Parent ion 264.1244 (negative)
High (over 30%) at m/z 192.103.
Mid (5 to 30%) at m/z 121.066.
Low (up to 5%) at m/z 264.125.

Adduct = [M-H]-
Formula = C14H19NO4
Fragments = 192.103 C11H14NO2-, 121.066 C8H9O-
Name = 3-{N-ethyl-1-[4-(methoxymethyl)phenyl]formamido}propanoic acid
Smiles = CCN(CCC(=O)O)C(=O)c1ccc(COC)cc1
Instrument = Bruker timsTOF Pro 2
Collision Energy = 20 eV
Ccs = 171.1
